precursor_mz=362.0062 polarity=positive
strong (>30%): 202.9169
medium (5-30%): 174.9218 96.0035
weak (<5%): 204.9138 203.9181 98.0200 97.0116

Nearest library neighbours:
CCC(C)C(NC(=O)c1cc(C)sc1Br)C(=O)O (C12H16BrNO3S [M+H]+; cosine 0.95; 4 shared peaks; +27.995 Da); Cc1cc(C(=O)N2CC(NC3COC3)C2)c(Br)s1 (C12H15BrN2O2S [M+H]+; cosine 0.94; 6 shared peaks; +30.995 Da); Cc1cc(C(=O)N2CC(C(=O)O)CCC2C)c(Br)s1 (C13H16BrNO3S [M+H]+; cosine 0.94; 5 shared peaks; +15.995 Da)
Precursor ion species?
[M+H]+
Neutral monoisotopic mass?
360.9983
Formula:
C13H16BrNO4S
Structure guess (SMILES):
Cc1csc(C(=O)NC2(CC(=O)O)CCOCC2)c1Br
Which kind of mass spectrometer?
Bruker timsTOF Pro 2
Collision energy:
60 eV
CCS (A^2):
166.5
